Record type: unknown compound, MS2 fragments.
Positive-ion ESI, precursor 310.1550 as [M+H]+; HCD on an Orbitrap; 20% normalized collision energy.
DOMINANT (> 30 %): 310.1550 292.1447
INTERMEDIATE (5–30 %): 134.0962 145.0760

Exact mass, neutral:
309.1477
Which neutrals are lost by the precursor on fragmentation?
H2O (water) to 292.1447
Predicted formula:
C18H19N3O2
Present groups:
amide; alcohol; benzene ring; imidazole
Resolved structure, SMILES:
CCN(C(=O)Cn1c(CO)nc2ccccc21)c1ccccc1
